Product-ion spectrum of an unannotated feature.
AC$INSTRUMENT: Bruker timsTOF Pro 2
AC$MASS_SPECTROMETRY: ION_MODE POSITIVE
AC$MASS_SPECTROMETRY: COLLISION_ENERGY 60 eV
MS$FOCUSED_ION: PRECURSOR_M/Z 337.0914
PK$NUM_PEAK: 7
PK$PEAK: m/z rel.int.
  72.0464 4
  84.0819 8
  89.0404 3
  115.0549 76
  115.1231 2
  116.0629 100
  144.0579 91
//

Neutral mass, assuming [M+H]+: 337.0914 - 1.0073 = 336.0841 Da.
Allowing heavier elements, C16H21BrN2O fits at +1.2 ppm (RDBE 7).
Candidate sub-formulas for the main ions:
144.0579 C10H8O+, loss of C6H14BrN2
116.0629 C9H8+, loss of C7H14BrN2O
115.0549 C9H7+, loss of C7H15BrN2O
89.0404 C7H5+, loss of C9H17BrN2O
84.0819 C5H10N+, loss of C11H12BrNO
72.0464 C3H6NO+, loss of C13H16BrN
Here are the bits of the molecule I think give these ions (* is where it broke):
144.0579 *C(=O)C1CC1c1ccc(*)cc1
116.0629 *c1ccc(C2CC2*)cc1
115.0549 *c1ccc(C2CC2*)cc1
Taken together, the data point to C1CN(C(=O)C2CC2c2ccc(Br)cc2)CC1CNC (C16H21BrN2O).
